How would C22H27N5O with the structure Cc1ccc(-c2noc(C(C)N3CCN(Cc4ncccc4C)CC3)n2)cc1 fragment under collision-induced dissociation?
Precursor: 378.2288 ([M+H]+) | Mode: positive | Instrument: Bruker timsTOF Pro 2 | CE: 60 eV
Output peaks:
over 30%: 97.076, 106.065, 112.100, 149.108
5 to 30%: 111.092, 120.081, 132.081, 147.092
